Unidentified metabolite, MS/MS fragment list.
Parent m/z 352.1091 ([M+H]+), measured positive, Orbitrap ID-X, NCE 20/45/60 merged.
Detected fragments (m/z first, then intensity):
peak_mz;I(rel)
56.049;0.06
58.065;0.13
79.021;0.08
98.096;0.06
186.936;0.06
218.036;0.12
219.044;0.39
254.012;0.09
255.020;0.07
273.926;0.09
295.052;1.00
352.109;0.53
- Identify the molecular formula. C16H19Cl2N5
- Likely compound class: Diazines / Pyrimidines and pyrimidine derivatives
- Structure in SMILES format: CC1CN(c2ncc(-c3cccc(Cl)c3Cl)c(N)n2)CC(C)N1
